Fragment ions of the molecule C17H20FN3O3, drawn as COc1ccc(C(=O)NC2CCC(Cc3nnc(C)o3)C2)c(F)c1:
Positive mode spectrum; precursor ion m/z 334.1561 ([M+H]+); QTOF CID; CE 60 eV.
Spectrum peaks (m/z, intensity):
dominant (above 30% of base peak): 110.017; 153.035 [C8H6FO2+]
intermediate (5-30%): 77.039; 95.030 [C6H4F+]; 97.045 [C6H6F+]
minor (below 5%): 75.023 [C6H3+]; 82.022 [C5H3F+]; 125.040 [C7H6FO+]; 138.012
CCS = 173.7
